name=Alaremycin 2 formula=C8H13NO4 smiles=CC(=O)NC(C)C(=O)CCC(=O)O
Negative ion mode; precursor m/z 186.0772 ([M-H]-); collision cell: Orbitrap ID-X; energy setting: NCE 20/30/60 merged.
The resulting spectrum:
186.0771 (100) <C8H12NO4->,
168.0667 (7) <C8H10NO3->,
144.0666 (31) <C6H10NO3->,
142.0874 (85) <C7H12NO2->,
126.0560 (4) <C6H8NO2->,
124.0767 (12) <C7H10NO->,
113.0481 (4) <C5H7NO2->,
100.0766 (75) <C5H10NO->,
98.0610 (14) <C5H8NO->,
86.0609 (5) <C4H8NO->,
84.0453 (4) <C4H6NO->,
83.0500 (12) <C5H7O->,
58.0295 (44) <C2H4NO->,
57.0342 (4) <C3H5O->,
41.9982 (31) <CNO->,
41.0030 (7) <C2HO->
